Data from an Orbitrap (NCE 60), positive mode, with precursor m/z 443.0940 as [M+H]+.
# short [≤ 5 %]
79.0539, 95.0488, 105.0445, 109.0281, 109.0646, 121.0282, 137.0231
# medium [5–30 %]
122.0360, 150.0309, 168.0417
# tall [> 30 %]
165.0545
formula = C21H19ClN4O3S
fragments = 165.0545 C9H9O3+, 121.0282 C7H5O2+, 95.0488 C6H7O+
groups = amide; methoxy; benzene ring; pyrazole; thiazole; aryl chloride
smiles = COc1c(OC)cccc1C(=O)N(CCn1cccn1)c1nc2c(Cl)cccc2s1
